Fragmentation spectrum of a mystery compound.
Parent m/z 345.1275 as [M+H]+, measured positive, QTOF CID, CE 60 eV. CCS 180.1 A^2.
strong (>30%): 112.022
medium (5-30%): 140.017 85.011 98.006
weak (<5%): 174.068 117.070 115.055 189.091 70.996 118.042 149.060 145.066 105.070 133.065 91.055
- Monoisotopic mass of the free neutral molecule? 344.1195
- Identify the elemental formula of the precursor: C18H21N2O3S+
- Fragment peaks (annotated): 174.068 C11H10O2+; 140.017 C6H6NOS+; 117.070 C9H9+; 112.022 C5H6NS+; 98.006 C4H4NS+
- State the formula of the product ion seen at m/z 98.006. C4H4NS+
- Single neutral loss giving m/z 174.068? C7H11N2OS
- State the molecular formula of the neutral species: C18H20N2O3S
- Unsaturation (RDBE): 10
- Does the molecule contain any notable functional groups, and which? amide, benzene ring, pyrrolidine, thiazole
- Structure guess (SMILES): O=C(CCc1cscn1)N1CCCC1c1cccc2c1OCCO2
- Which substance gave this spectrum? 1-[2-(2,3-dihydro-1,4-benzodioxin-5-yl)pyrrolidin-1-yl]-3-(1,3-thiazol-4-yl)propan-1-one
